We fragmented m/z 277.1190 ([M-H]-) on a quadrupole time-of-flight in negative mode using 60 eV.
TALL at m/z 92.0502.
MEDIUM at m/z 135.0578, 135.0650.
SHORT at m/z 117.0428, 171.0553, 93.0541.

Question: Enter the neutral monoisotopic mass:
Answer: 278.1267
Question: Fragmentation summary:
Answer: 135.0578 C7H7N2O-; 92.0502 C6H6N-
Question: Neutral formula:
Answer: C14H18N2O4
Question: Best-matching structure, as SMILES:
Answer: Cc1ccncc1C(=O)NC1(CC(=O)O)CCOCC1
